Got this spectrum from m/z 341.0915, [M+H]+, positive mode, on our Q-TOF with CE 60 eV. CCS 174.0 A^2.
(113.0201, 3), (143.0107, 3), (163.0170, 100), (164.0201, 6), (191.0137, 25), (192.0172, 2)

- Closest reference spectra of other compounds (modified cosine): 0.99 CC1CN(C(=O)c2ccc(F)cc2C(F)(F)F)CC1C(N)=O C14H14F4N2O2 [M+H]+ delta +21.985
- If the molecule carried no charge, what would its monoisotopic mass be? 340.0835
- Formula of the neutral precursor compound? C16H12F4N2O2
- Interpreted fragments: 163.0170 C7H3F4+
- Hydrogen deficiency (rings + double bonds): 10
- Please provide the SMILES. CC1CN(C(=O)c2ccc(F)c(C(F)(F)F)c2)c2cccnc2O1
- Compound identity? 1-[4-fluoro-3-(trifluoromethyl)benzoyl]-3-methyl-1H,2H,3H-pyrido[2,3-b][1,4]oxazine
